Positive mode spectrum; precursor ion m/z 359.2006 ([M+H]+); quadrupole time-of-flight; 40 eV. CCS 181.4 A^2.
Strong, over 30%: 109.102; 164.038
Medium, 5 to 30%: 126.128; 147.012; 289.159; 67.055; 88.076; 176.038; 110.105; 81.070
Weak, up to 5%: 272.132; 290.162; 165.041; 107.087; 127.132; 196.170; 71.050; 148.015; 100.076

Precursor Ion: C17H31N2O4S+
Fragments: 289.159 C13H25N2O3S+, 164.038 C5H10NO3S+, 147.012 C5H7O3S+, 126.128 C8H16N+, 109.102 C8H13+
Formula: C17H30N2O4S
Rdbe: 4
Smiles: CCCC(=O)NCC1CCC(CNC(=O)C2CCCS2(=O)=O)CC1
Name: 1,1-dioxo-N-{[(1r,4r)-4-(butanamidomethyl)cyclohexyl]methyl}-1lambda6-thiolane-2-carboxamide
